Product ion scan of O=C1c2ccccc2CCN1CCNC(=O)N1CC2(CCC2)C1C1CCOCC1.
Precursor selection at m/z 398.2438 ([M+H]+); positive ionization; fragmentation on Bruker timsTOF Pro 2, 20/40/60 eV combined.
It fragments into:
W (0-5%): 105.070	128.050	103.055	121.102 | M (5-30%): 182.154	130.066	191.118	398.244	146.060	131.050 | S (30-100%): 174.092	217.098
